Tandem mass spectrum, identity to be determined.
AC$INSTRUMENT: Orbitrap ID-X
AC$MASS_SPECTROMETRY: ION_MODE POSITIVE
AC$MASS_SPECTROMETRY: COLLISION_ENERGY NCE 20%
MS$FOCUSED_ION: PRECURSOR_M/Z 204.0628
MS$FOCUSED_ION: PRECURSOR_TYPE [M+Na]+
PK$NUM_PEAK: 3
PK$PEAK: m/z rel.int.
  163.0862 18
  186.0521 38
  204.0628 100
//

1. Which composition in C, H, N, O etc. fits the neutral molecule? C9H11NO3
2. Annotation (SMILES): CC(C)c1ccc(C(=O)O)c(=O)[nH]1
